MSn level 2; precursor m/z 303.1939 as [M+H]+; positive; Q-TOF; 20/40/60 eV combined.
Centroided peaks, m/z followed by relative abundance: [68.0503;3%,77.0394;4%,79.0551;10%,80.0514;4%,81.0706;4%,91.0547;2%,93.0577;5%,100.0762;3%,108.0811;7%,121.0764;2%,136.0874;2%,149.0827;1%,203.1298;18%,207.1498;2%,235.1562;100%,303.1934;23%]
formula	C15H22N6O
smiles	COC1CC(c2ncc[nH]2)N(Cc2cn(CC3CC3)nn2)C1
